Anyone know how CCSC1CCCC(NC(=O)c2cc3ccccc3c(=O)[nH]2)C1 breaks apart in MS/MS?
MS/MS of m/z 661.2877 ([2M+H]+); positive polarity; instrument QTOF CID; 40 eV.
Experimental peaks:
- '172.0407': 6 = C10H6NO2+
- '189.0666': 18 = C10H9N2O2+
- '269.1290': 83 = C16H17N2O2+
- '331.1477': 100 = C18H23N2O2S+
